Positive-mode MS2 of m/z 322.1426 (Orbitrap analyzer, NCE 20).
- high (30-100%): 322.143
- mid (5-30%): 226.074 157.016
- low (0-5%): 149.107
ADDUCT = [M+H]+
NEUTRAL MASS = 321.1356
CANDIDATE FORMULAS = C15H28ClNS2 (+0.5 ppm), C15H20ClN5O (-1.0 ppm), C18H21F2NS (-3.0 ppm), C20H19NO3 (-3.6 ppm), C16H15N7O (+4.7 ppm); 21 CHNOPSFCl formulas within 5 ppm
FORMULA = C15H20ClN5O
FRAGMENTS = 226.074 C10H13ClN3O+, 157.016 C6H6ClN2O+
SMILES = CCn1nccc1C1CCCN1C(=O)c1c(Cl)cnn1CC
NAME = 5-[1-(4-CHLORO-1-ETHYL-1H-PYRAZOLE-5-CARBONYL)PYRROLIDIN-2-YL]-1-ETHYL-1H-PYRAZOLE
